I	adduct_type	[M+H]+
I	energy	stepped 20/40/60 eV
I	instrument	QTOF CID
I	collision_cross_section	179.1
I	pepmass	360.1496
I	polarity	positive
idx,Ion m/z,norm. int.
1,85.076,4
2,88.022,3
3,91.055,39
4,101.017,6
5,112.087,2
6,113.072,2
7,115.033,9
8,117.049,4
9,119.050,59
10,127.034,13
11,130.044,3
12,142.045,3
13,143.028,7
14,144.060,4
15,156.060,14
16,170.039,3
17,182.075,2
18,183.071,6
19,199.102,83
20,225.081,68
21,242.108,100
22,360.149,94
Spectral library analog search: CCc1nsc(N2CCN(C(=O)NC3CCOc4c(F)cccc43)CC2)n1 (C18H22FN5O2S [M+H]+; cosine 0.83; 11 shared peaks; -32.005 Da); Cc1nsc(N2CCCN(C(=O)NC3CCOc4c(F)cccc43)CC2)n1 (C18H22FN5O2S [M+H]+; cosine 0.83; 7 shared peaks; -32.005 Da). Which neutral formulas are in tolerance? C17H21N5O2S (+2.0 ppm), C19H22ClN3O2 (+6.3 ppm), C13H23F2NO8 (+8.8 ppm); 71 CHNOPSFCl formulas within 10 ppm. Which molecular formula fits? C17H21N5O2S. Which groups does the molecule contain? urea, benzene ring, piperazine. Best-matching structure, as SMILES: c1ccc2c(c1)C(NC(=O)N1CCN(c3nc(CC)ns3)CC1)CO2.
